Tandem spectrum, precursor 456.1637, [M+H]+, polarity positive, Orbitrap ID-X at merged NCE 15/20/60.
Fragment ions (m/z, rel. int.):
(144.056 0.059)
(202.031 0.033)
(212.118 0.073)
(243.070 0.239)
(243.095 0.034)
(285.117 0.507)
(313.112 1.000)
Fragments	313.112 C16H17N4OS+, 285.117 C15H17N4S+, 243.070 C12H11N4S+
Formula	C21H25N7OS2
Rdbe	13
Name	N-(5-propyl-1,3,4-thiadiazol-2-yl)-2-[(5-propyl-5H-[1,2,4]triazino[5,6-b]indol-3-yl)sulfanyl]butanamide
Smiles	CCCc1nnc(NC(=O)C(CC)Sc2nnc3c4ccccc4n(CCC)c3n2)s1
